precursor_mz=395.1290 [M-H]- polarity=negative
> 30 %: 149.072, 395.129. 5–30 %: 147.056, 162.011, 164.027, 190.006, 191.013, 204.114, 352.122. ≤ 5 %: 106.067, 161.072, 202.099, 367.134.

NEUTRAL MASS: 396.1353
FORMULA: C21H21ClN4O2
PRECURSOR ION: C21H20ClN4O2-
FRAGMENTS: 204.114 C11H14N3O-; 164.027 C9H7ClN-; 162.011 C9H5ClN-; 149.072 C8H9N2O-; 147.056 C8H7N2O-
SMILES: NC(=O)c1ccc(N2CCN(C(=O)Cc3c[nH]c4ccc(Cl)cc34)CC2)cc1
INSTRUMENT: Bruker timsTOF Pro 2
COLLISION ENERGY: 40 eV
CCS: 189.3
